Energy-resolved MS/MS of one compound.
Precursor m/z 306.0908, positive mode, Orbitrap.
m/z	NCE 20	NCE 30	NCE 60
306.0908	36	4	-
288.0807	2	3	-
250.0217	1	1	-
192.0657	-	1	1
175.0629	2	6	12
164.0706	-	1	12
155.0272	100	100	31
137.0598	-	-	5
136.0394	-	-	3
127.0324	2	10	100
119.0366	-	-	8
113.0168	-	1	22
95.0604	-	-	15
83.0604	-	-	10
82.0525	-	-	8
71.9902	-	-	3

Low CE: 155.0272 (C6H7N2OS+) most intense. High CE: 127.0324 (C5H7N2S+) most intense.
Precursor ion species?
[M+H]+
Which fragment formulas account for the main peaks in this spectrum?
175.0629 C10H9NO2+; 164.0706 C9H10NO2+; 155.0272 C6H7N2OS+; 127.0324 C5H7N2S+; 113.0168 C4H5N2S+; 83.0604 C4H7N2+
Which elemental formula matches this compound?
C14H15N3O3S
Q: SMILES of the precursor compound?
Cn1ccnc1SCC(=O)Nc1ccc2c(c1)OCCO2
